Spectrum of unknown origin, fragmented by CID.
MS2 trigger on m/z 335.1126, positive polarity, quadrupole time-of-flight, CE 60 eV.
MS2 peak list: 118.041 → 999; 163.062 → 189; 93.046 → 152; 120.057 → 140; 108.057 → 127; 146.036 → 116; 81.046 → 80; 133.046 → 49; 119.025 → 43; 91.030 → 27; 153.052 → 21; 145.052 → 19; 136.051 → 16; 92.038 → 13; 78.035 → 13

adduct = [M+H]+
formula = C16H13F3N4O
smiles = CC(NC(=O)c1ccc2nncn2c1)c1ccc(C(F)(F)F)cc1
